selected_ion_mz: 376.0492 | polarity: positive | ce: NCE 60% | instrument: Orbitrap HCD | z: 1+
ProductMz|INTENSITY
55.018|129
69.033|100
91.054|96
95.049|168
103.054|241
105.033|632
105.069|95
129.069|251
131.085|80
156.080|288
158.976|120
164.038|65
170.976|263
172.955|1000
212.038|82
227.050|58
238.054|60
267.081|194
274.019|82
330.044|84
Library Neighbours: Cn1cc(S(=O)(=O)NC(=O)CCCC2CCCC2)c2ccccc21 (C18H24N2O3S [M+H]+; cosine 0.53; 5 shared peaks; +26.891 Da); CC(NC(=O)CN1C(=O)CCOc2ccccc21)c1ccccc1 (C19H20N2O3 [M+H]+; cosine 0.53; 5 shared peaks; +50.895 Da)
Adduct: [M+H]+
Neutral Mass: 375.0429
Formula: C19H15Cl2NO3
Fragments: 267.081 C17H14ClN+; 156.080 C11H10N+; 55.018 C3H3O+
Rdbe: 12
Groups: carboxylic acid, benzene ring, aryl chloride
Smiles: c1(Cl)cc(-c2nc(CCCC(=O)O)oc2-c2ccccc2)ccc1Cl
